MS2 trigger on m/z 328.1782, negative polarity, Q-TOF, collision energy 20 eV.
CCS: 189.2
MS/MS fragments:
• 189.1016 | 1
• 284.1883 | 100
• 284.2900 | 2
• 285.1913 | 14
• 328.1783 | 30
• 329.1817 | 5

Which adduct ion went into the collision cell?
[M-H]-
Monoisotopic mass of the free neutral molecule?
329.1852
Which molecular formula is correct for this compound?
C17H23N5O2
Detected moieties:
carboxylic acid, pyrrolidine, pyrimidine
Best-matching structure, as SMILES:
CCCc1cc(N2CC3CCCCC3(C(=O)O)C2)n2ncnc2n1
